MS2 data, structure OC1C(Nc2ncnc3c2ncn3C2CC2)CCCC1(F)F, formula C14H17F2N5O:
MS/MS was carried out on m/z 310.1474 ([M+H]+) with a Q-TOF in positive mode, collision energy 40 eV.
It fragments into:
mz_values: [97.045, 136.062, 159.067, 176.094, 188.094, 200.094, 210.078, 211.085, 212.094, 225.114, 242.141, 252.125, 270.136, 272.131, 290.142, 310.148]
intensity_values: [6, 23, 7, 100, 4, 5, 7, 5, 7, 4, 20, 43, 7, 15, 12, 28]
Collision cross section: 169.6
